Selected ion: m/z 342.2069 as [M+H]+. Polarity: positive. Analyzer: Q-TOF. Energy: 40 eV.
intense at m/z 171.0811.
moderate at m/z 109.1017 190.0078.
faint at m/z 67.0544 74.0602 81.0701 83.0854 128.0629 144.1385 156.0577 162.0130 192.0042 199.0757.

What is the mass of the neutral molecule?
341.1991
What's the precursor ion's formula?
C21H28NO3+
For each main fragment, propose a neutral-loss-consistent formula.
171.0811 C12H11O+; 109.1017 C8H13+; 81.0701 C6H9+; 67.0544 C5H7+
Which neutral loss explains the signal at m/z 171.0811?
C9H17NO2
Identify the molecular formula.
C21H27NO3
Unsaturation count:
9
Annotated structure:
COc1ccc2cccc(CC(=O)NC3CCOC(C(C)C)C3)c2c1
